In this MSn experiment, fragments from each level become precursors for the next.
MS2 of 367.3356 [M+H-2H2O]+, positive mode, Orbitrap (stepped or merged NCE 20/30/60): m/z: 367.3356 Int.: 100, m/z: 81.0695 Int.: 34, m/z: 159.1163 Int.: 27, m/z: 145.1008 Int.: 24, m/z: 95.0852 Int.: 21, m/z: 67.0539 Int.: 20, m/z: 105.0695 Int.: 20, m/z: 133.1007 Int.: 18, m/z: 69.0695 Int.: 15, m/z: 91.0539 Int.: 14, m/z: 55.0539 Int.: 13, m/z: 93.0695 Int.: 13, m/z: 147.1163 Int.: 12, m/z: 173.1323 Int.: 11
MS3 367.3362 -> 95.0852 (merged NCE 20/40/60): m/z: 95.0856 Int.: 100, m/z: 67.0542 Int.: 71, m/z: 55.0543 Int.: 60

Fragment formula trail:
C27H43+ -(C20H32)-> C7H11+
1. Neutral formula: C27H46O2
2. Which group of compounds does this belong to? Lipids and lipid-like molecules > Steroids and steroid derivatives
3. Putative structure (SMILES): CC(C)CCCC(C)C1CCC2C3C(O)C=C4CC(O)CCC4(C)C3CCC12C
4. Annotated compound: 7alpha-Hydroxycholesterol
